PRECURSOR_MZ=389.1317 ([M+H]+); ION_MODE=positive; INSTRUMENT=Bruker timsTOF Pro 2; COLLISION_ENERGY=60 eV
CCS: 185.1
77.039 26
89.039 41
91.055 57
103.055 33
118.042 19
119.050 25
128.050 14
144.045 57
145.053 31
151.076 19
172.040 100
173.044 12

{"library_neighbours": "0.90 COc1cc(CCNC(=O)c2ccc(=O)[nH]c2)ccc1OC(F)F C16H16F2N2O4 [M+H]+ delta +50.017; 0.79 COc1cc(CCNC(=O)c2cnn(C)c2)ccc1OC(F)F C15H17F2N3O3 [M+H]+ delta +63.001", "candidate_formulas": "C16H20N8S2 (-2.1 ppm), C20H18F2N2O4 (+2.5 ppm), C17H22F2N2O4S (-6.2 ppm), C14H17N10O2P (-7.6 ppm); 149 CHNOPSFCl formulas within 10 ppm", "formula": "C20H18F2N2O4", "precursor_ion": "C20H19F2N2O4+", "groups": "amide; methoxy; benzene ring; pyridine", "smiles": "COc1ccc(CCNC(=O)c2c[nH]c(=O)c3ccccc23)cc1OC(F)F"}
